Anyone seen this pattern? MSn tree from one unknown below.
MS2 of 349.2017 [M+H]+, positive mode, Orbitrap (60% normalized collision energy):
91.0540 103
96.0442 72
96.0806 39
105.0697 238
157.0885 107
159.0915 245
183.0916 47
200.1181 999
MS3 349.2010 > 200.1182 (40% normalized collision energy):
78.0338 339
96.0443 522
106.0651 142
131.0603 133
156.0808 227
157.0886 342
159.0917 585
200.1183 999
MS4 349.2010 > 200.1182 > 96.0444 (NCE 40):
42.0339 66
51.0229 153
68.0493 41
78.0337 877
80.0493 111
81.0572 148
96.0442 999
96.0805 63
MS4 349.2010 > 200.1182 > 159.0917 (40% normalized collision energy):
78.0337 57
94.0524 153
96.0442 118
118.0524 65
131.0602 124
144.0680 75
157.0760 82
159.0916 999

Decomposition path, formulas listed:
C21H25N4O+ -(C9H11NO)-> C12H14N3+ -(C2H3N)-> C10H11N2+
Q: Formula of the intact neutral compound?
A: C21H24N4O
Q: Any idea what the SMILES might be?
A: Cc1nn(-c2ccccn2)c(C)c1CCNC(=O)CCc1ccccc1
